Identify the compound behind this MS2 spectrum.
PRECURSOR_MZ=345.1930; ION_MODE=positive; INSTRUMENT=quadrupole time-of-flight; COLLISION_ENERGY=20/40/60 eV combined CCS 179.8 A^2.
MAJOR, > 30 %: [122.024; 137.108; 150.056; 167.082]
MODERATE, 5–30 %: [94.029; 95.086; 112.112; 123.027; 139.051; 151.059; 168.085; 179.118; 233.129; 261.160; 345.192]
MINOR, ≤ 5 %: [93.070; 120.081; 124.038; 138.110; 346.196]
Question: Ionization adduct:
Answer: [M+H]+
Question: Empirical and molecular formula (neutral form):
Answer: C18H24N4O3
Question: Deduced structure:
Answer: CCOc1ncccc1C(=O)NC1(c2noc(C)n2)CCCCCC1
Question: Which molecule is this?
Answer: 2-ethoxy-N-[1-(5-methyl-1,2,4-oxadiazol-3-yl)cycloheptyl]pyridine-3-carboxamide
